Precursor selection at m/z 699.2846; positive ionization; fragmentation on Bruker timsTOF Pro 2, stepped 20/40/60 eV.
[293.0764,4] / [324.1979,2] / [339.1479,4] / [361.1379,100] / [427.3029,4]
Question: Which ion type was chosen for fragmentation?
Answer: [2M+Na]+
Question: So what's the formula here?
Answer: C17H18N6O2
Question: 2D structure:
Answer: C1CN(c2ncccn2)CCN1C(=O)c1cc(C)nc2onc(C)c12
